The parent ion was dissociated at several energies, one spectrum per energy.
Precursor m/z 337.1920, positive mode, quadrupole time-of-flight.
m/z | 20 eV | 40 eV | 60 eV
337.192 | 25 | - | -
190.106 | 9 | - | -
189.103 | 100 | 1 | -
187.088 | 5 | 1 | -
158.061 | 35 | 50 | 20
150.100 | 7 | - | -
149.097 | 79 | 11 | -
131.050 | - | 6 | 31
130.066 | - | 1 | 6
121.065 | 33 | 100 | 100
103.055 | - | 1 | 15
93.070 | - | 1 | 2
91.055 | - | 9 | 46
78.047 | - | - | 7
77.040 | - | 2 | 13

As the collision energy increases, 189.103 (C11H13N2O+) gives way to 121.065 (C8H9O+) as the dominant ion.
adduct: [M+H]+
fragments: 189.103 C11H13N2O+, 158.061 C10H8NO+, 149.097 C10H13O+, 131.050 C9H7O+, 121.065 C8H9O+, 103.055 C8H7+, 91.055 C7H7+, 77.040 C6H5+
formula: C21H24N2O2
name: 3-({[1-(3-methoxyphenyl)propyl](methyl)amino}methyl)-1,2-dihydroisoquinolin-1-one
smiles: COc1cccc(C(CC)N(C)Cc2cc3ccccc3c(=O)[nH]2)c1
